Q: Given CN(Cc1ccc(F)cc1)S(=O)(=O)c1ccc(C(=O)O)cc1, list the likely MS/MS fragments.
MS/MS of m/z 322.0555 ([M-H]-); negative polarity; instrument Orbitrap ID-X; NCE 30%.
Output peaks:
ABUNDANT, >30%: 141.001 [C6H5O2S-] / 170.027 [C7H8NO2S-] / 202.034 [C8H9FNO2S-]
LESS ABUNDANT, 5-30%: 63.962 [O2S-] / 139.993 [C6H4O2S-]
LOW ABUNDANCE, <5%: 64.970 [HO2S-]
